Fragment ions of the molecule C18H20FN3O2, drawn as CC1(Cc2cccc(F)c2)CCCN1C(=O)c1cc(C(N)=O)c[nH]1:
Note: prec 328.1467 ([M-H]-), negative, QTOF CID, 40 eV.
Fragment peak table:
66.036 31
91.031 6
108.033 16 C5H4N2O-
109.042 100
134.036 3 C6H4N3O-
136.027 3 C6H4N2O2-
152.047 100 C6H6N3O2-
175.085 3
178.065 2
218.094 23 C11H12N3O2-
328.149 27 C18H19FN3O2-
